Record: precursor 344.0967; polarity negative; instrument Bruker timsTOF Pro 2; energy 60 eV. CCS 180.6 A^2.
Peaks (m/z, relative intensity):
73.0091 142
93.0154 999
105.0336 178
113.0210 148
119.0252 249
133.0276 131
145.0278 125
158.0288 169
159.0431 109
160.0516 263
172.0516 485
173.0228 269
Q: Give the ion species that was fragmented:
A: [M-H]-
Q: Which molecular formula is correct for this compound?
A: C16H13F2N5O2
Q: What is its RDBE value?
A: 12
Q: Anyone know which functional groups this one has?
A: amide; methoxy; benzene ring; aryl fluoride
Q: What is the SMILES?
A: c1(F)cc(F)ccc1C(=O)Nc1ccc(OC)c(-n2nnnc2C)c1
Q: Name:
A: 2,4-difluoro-N-[4-methoxy-3-(5-methyl-1H-1,2,3,4-tetrazol-1-yl)phenyl]benzamide
